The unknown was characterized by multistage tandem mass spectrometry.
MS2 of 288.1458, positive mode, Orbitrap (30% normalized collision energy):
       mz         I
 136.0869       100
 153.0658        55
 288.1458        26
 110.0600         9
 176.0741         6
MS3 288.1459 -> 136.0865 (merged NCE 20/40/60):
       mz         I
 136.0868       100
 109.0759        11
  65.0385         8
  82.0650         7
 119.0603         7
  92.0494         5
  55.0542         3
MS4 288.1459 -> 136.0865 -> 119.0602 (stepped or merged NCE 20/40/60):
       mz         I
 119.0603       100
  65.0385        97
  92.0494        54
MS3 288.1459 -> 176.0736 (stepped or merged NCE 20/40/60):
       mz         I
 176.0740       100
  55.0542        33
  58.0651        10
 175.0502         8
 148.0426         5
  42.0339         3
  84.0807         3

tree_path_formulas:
C14H18N5O2+ -(C7H8N2O2)-> C7H10N3+ -(H3N)-> C7H7N2+
1. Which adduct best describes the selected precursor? [M+H]+
2. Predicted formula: C14H17N5O2
3. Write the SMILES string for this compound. CCn1cc(CNc2ncnc3c2CCC3)c(=O)[nH]c1=O
